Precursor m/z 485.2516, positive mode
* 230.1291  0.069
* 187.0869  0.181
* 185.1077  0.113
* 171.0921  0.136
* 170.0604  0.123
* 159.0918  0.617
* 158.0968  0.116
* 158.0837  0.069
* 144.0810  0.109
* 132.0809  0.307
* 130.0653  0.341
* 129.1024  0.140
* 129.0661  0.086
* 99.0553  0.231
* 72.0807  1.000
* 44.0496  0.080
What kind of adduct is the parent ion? [M+H]+. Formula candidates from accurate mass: C27H31F3N4O (-1.4 ppm), C24H32N6O5 (+1.9 ppm), C22H37FN6OS2 (-2.3 ppm), C17H35ClF2N10S (+4.1 ppm); 91 CHNOPSFCl formulas within 5 ppm. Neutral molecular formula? C24H32N6O5. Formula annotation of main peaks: 159.0918 C10H11N2+; 130.0653 C9H8N+; 72.0807 C4H10N+. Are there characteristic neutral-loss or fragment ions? 159.0918 = tryptophan immonium, 130.0653 = indolylmethyl (quinolinium), 72.0807 = valine immonium. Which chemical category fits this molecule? Amino acids, peptides, and analogues. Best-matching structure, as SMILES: C1NC(=O)C(C(C)C)NC(=O)C(C)NC(=O)C(Cc2c[nH]c3ccccc23)NC(=O)C(C)NC1=O. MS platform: Orbitrap ID-X. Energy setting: NCE 60%.
